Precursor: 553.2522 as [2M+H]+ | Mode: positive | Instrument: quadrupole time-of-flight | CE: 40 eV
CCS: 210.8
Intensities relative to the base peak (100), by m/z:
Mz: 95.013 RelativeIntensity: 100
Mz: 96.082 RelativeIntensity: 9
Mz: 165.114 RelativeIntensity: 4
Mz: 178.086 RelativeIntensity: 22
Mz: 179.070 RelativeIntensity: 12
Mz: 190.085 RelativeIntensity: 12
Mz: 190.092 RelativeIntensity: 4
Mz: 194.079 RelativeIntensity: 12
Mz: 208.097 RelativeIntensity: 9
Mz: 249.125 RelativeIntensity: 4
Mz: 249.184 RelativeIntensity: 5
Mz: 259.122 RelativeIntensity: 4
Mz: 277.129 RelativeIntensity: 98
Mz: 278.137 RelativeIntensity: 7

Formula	C13H16N4O3
Smiles	O=C(c1ccoc1)N1CCCC(O)(Cn2ccnn2)C1
